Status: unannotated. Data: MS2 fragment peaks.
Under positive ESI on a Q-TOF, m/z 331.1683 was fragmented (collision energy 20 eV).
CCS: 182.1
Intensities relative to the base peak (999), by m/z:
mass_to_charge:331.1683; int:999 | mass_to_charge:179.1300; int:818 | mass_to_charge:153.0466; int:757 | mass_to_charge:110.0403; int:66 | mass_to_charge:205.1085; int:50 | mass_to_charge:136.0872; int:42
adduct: [M+H]+
formula: C16H19FN6O
smiles: Cc1nccc(N2CCN(C(=O)NCc3ncccc3F)CC2)n1
